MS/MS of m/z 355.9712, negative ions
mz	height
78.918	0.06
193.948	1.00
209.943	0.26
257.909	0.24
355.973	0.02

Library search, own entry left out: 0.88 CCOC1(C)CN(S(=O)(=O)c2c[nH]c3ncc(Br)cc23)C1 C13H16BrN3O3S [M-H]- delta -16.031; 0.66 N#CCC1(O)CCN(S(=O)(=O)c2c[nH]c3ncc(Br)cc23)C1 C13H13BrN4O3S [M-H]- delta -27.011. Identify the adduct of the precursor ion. [M-H]-. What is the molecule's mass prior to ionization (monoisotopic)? 356.9783. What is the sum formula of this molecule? C12H12BrN3O3S. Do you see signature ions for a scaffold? 78.918 = bromide. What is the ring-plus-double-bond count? 8. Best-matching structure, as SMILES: O=S(=O)(c1c[nH]c2ncc(Br)cc12)N1CCOC2CC21. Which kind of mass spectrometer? Bruker timsTOF Pro 2. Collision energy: 40 eV. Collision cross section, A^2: 173.2.
